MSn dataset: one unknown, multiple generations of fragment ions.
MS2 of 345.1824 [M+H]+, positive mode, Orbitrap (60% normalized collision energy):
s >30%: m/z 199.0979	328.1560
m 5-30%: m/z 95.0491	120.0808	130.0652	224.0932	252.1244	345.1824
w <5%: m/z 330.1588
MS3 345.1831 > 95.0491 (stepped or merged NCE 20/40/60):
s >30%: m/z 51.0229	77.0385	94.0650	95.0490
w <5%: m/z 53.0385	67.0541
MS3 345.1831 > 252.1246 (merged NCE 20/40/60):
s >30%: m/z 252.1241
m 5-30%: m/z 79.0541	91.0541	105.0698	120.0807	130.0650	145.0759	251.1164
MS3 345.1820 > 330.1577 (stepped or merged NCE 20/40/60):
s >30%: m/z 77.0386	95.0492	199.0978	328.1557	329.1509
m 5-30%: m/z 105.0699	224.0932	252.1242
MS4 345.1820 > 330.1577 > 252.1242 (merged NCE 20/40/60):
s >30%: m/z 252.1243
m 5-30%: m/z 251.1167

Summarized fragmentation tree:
C20H21N6+ -(C6H7N)-> C14H14N5+
C20H21N6+ -(CH3)-> C19H18N6+ -(C5H4N)-> C14H14N5+
FORMULA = C20H20N6
SMILES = Cc1ccc(Nc2nc(Nc3ccccc3)c3cnn(C)c3n2)cc1C
